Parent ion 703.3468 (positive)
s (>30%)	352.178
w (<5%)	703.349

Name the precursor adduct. [2M+H]+
Elemental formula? C19H21N5O2
Note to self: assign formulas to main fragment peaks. 352.178 C19H22N5O2+
MS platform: Bruker timsTOF Pro 2
CE: 20 eV
Collision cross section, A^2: 251.4
